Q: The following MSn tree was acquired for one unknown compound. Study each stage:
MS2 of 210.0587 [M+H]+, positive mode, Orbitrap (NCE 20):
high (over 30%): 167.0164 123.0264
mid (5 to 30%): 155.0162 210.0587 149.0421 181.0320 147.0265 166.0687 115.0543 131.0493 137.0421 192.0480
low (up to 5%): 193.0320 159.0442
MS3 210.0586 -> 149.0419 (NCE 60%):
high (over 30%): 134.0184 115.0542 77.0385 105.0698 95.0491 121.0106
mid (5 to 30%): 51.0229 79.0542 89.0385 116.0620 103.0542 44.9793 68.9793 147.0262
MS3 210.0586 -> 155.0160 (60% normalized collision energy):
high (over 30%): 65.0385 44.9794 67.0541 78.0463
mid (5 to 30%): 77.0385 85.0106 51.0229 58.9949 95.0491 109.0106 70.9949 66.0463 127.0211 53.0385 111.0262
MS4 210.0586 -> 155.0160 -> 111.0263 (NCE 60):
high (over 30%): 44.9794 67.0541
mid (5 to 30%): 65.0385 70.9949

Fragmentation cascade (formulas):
C10H12NO2S+ -(CH3NO2)-> C9H9S+
C10H12NO2S+ -(C3H5N)-> C7H7O2S+ -(CO2)-> C6H7S+
Question: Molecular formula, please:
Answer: C10H11NO2S
Question: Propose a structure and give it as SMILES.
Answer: O=C(O)c1cc2c(s1)CN(C1CC1)C2
Question: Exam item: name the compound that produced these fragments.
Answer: 5-cyclopropyl-5,6-dihydro-4H-thieno[2,3-c]pyrrole-2-carboxylic acid
